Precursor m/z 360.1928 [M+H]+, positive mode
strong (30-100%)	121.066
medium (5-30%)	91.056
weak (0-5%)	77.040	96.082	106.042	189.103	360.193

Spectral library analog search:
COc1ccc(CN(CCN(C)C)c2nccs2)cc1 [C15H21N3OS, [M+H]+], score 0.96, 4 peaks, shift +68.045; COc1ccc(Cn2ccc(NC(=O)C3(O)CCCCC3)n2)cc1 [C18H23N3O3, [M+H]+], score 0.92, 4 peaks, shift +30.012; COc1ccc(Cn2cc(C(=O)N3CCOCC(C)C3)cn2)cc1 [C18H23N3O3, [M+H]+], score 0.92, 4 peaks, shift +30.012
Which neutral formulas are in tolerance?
C12H25N9O2S (+0.9 ppm), C11H27ClFN7O3 (+2.0 ppm), C19H25N3O4 (+2.8 ppm), C14H31F2N3OS2 (-6.0 ppm); 49 CHNOPSFCl formulas within 10 ppm
Give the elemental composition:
C19H25N3O4
Q: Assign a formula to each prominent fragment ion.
189.103 C11H13N2O+; 121.066 C8H9O+; 91.056 C7H7+
Precursor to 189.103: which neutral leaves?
C8H13NO3
Assigned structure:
COc1cccc(COCC(=O)NC2CC(Cn3ccnc3)CC2O)c1
Which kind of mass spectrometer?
Bruker timsTOF Pro 2
Energy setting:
40 eV
Collision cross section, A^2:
182.8
